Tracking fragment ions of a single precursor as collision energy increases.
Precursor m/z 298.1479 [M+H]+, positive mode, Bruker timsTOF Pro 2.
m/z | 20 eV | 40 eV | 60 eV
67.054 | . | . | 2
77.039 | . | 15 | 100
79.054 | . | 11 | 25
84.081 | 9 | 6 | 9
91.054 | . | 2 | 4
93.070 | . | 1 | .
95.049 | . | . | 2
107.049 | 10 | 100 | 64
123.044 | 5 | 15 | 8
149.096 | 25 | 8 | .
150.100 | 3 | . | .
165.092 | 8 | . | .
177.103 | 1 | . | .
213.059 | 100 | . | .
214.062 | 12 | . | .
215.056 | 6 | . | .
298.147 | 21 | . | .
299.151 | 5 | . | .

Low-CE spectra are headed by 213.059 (C10H13O3S+); high-CE spectra are headed by 77.039 (C6H5+).
fragments	213.059 C10H13O3S+, 149.096 C10H13O+, 107.049 C7H7O+, 79.054 C6H7+, 77.039 C6H5+
formula	C15H23NO3S
name	1-(4-methyl-2-propoxybenzenesulfonyl)piperidine
smiles	CCCOc1cc(C)ccc1S(=O)(=O)N1CCCCC1
